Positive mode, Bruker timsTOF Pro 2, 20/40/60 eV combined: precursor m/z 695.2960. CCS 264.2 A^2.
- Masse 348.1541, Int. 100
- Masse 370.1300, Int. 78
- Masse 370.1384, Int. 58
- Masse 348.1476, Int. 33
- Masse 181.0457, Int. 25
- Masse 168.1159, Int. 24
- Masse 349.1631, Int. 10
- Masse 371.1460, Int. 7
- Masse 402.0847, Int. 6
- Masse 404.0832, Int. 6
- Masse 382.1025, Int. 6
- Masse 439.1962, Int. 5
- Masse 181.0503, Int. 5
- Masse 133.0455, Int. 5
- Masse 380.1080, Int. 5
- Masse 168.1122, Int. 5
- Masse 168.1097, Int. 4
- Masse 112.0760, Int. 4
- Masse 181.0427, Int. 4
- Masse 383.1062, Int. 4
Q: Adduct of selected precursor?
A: [2M+H]+
Q: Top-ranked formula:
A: C18H19F2N3O2
Q: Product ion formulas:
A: 168.1122 C8H14N3O+, 112.0760 C6H10NO+
Q: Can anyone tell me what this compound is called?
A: 1-[2-(2,3-difluorophenyl)cyclopropanecarbonyl]-4-(3-methyl-1,2,4-oxadiazol-5-yl)piperidine
Q: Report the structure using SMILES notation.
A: Cc1noc(C2CCN(C(=O)C3CC3c3cccc(F)c3F)CC2)n1
